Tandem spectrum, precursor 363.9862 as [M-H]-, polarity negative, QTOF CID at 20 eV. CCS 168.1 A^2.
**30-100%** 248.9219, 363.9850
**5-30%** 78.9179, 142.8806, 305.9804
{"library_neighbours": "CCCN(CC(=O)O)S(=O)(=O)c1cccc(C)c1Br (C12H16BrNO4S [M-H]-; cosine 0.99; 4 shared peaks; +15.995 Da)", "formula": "C12H16BrNO5S", "groups": "carboxylic acid; methoxy; sulfonamide; benzene ring; aryl bromide", "name": "2-(N-propyl-2-bromo-5-methoxybenzenesulfonamido)acetic acid", "smiles": "CCCN(CC(=O)O)S(=O)(=O)c1cc(OC)ccc1Br"}
